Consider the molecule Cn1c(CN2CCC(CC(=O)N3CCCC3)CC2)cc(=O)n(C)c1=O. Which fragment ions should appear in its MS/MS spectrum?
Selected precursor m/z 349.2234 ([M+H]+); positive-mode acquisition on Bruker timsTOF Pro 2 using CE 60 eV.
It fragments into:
72.081:22[C4H10N+] 81.045:41[C4H5N2+] 98.060:100[C5H8NO+] 109.076:95[C6H9N2+] 110.097:24[C7H12N+] 125.071:34[C6H9N2O+] 166.123:45[C10H16NO+] 180.139:39[C11H18NO+]
